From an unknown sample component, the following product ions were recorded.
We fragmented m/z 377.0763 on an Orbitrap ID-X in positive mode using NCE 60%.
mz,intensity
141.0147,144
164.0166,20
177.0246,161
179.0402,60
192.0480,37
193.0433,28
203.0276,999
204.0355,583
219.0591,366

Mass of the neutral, [M+H]+ basis: 377.0763 - 1.0073 = 376.0690 Da
formula_candidates=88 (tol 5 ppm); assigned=C18H14F2N2O3S; error=-0.8 ppm; rdbe=12
Fragment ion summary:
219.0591 C11H11N2OS+, loss of C7H4F2O2
204.0355 C10H8N2OS+, loss of C8H7F2O2
203.0276 C10H7N2OS+, loss of C8H8F2O2
192.0480 C10H10NOS+, loss of C8H5F2NO2
141.0147 C7H3F2O+, loss of C11H12N2O2S
Possible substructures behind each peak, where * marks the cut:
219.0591 *C1CN(c2nc3c(OC)cccc3s2)C1
141.0147 *C(=O)c1c(F)cccc1F
Solution: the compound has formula C18H14F2N2O3S and SMILES c1ccc2sc(N3CC(OC(=O)c4c(F)cccc4F)C3)nc2c1OC.
